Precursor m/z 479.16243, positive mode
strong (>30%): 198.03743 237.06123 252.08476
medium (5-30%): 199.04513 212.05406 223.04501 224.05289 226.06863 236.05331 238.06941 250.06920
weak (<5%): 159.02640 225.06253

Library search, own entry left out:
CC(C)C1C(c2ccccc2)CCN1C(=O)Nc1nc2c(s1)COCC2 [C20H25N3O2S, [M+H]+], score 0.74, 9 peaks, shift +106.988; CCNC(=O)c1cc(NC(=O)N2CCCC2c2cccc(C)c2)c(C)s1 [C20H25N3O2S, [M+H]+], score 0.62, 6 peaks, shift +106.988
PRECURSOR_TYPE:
[M]+
Give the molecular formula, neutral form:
C30H27N2S2+
Annotated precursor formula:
C30H27N2S2+
Groups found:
aniline nitrogen; thioether; benzene ring; thiazole
Give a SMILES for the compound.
CCN1C(=CC(C)=Cc2sc3ccc4ccccc4c3[n+]2CC)Sc2ccc3ccccc3c21
Instrument:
Orbitrap ID-X
CE:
NCE 60%
